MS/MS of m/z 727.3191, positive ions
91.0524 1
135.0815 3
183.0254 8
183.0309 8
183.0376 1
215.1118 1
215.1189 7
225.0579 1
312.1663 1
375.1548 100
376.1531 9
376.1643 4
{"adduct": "[2M+Na]+", "formula": "C18H20N6O2", "smiles": "COc1ccccc1C1CN(C(=O)Cc2nc3ncccn3n2)CCN1", "instrument": "Bruker timsTOF Pro 2", "collision_energy": "60 eV", "ccs": "263.1"}
